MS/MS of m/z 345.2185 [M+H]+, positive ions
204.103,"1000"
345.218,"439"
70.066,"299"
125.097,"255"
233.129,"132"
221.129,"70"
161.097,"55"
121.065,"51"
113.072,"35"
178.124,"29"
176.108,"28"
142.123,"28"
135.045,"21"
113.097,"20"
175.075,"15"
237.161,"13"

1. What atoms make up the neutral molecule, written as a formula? C20H28N2O3
2. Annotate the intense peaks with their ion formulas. 233.129 C13H17N2O2+, 221.129 C12H17N2O2+, 204.103 C12H14NO2+, 125.097 C8H13O+, 70.066 C4H8N+
3. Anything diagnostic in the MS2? 70.066 = pyrrolinium (proline/pyrrolidine immonium)
4. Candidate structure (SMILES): C=C(C)C1OCCC1CNC(=O)N1CCCC1c1ccccc1OC
5. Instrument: Bruker timsTOF Pro 2
6. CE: 20 eV
